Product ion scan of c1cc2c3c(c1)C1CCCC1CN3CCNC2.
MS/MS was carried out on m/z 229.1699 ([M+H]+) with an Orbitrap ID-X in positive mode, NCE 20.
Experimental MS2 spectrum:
186.128 213 C13H16N+
187.136 40 C13H17N+
212.144 27 C15H18N+
229.170 999 C15H21N2+
